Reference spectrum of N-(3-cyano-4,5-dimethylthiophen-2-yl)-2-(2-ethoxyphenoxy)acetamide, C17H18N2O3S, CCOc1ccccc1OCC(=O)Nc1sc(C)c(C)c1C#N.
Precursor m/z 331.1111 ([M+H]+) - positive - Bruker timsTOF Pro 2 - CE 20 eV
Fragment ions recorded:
95.0495;101 [C6H7O+],121.0650;111 [C8H9O+],123.0447;195 [C7H7O2+],151.0760;1000 [C9H11O2+],153.0487;194 [C7H9N2S+],165.0487;456 [C8H9N2S+],181.0798;56,193.0434;34 [C9H9N2OS+],194.0508;32 [C9H10N2OS+],222.0824;45,313.1011;32 [C17H17N2O2S+],331.1113;91 [C17H19N2O3S+]
CCS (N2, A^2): 178.0
